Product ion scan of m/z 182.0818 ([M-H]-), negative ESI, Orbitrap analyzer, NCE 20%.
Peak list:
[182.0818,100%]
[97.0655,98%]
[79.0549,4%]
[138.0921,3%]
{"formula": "C9H13NO3", "smiles": "Cc1noc(C)c1C(C)(C)C(=O)O"}
